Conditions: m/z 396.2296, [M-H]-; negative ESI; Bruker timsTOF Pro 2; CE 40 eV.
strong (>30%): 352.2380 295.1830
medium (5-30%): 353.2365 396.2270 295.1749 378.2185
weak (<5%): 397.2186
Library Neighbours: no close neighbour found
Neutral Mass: 397.2365
Candidate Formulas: C23H31N3O3 (+0.8 ppm), C16H37ClN5O2P (-1.2 ppm), C17H37Cl2N5O (-1.6 ppm), C20H32FN3O4 (-2.0 ppm); 49 CHNOPSFCl formulas within 10 ppm
Formula: C23H31N3O3
Fragments: 378.2185 C23H28N3O2-; 352.2380 C22H30N3O-; 295.1830 C19H23N2O-
Neutral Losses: H2O (water) to 378.2185; CO2 (carbon dioxide) to 352.2380
Smiles: CCCC1CCCN(C(=O)c2ccc(-n3nc(C)c(CCC(=O)O)c3C)cc2)C1
